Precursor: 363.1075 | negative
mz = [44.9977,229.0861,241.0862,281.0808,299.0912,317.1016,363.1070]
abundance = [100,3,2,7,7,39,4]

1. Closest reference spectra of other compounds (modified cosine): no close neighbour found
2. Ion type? [M+HCOO]-
3. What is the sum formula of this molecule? C17H18O6
4. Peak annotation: 317.1016 C17H17O6-; 299.0912 C17H15O5-; 281.0808 C17H13O4-
5. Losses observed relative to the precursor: CH2O2 (formic acid from the adduct) to 317.1016
6. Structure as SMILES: O=c1cc(CCc2ccccc2)oc2c1C(O)C(O)C(O)C2O
7. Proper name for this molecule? Agarotetrol
8. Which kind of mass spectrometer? Orbitrap ID-X, MSn scans merged into one pseudo-MS2
9. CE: stepped or merged NCE 15/20/40/60
